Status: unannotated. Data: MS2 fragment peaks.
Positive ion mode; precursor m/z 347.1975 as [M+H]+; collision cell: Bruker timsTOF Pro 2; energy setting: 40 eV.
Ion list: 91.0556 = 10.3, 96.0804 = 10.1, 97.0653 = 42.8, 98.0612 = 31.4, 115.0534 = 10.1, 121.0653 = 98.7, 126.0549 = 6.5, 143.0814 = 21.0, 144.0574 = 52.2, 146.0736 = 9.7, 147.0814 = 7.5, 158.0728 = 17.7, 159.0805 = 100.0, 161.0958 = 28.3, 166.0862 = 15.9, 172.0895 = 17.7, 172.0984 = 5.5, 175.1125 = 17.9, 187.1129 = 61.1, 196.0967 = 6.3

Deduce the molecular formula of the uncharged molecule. C19H26N2O4
Report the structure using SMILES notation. COc1ccc(C2(CNC(=O)C3CC(=O)N(C)C3)CCOCC2)cc1
